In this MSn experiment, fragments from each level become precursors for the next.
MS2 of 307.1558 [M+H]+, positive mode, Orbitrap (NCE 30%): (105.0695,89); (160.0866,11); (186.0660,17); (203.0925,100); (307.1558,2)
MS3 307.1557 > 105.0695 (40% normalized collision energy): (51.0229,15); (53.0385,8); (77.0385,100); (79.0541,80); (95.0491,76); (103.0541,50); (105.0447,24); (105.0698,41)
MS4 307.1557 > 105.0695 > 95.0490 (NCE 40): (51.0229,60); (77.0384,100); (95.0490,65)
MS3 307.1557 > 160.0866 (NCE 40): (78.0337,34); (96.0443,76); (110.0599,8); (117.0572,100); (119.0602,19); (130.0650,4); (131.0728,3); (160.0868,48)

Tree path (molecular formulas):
C18H19N4O+ -(C10H10N4O)-> C8H9+
C18H19N4O+ -(C9H9NO)-> C9H10N3+
formula	C18H18N4O
smiles	Cc1c(C(=O)NC(C)c2ccccc2)cnn1-c1ccccn1
